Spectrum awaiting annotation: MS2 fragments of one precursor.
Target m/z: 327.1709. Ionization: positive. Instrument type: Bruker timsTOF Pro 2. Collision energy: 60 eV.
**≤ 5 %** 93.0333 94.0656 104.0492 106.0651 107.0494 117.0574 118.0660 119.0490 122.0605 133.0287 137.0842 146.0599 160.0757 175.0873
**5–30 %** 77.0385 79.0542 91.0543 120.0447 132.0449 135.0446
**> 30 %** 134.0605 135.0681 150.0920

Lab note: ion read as [M+H]+, so M = 327.1709 - 1.0073 = 326.1636 Da.
At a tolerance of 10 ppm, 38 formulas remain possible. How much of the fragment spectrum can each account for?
C16H23FN2O4 -1.7 ppm, 100%
C19H22N2O3 +1.8 ppm, 100%
C14H23ClN6O +4.4 ppm, 100%
Parsimony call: C19H22N2O3 (+1.8 ppm, RDBE 10) beats C16H23FN2O4, which covers the fragments equally but needs more heteroatom kinds.
Proposed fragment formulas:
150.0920 C9H12NO+, loss of C10H11NO2
135.0681 C8H9NO+, loss of C11H14NO2
135.0446 C8H7O2+, loss of C11H16N2O
134.0605 C8H8NO+, loss of C11H15NO2
120.0447 C7H6NO+, loss of C12H17NO2
91.0543 C7H7+, loss of C12H16N2O3; benzyl/tropylium
77.0385 C6H5+, loss of C13H18N2O3; phenyl
Putative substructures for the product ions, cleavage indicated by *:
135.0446 *Cc1ccccc1C(=O)O
120.0447 *N(*)c1ccccc1OC
91.0543 *Cc1ccccc1*
So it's COc1ccccc1N1CCN(Cc2ccccc2C(=O)O)CC1, which fits C19H22N2O3.
Some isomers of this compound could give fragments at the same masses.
